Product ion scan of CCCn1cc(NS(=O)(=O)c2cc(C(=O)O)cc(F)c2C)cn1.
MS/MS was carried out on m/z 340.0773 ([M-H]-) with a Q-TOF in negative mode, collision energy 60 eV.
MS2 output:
[63.9631 <1000> O2S- | 81.0337 <571> | 124.0891 <271> | 109.0453 <72> C7H6F- | 82.0412 <31> C3H4N3- | 109.0482 <29>]
